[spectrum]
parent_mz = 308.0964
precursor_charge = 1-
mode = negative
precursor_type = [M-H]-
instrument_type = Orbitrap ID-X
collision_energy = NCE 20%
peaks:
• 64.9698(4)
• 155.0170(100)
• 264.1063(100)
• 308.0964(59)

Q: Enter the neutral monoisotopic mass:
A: 309.1035
Q: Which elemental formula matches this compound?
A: C15H19NO4S
Q: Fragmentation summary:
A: 264.1063 C14H18NO2S-; 155.0170 C7H7O2S-; 64.9698 HO2S-
Q: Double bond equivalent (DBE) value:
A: 7
Q: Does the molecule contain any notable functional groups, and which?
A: carboxylic acid, sulfonamide, benzene ring
Q: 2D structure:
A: C1C(C)=CC(C)CN1S(=O)(=O)c1ccc(C(=O)O)c(C)c1
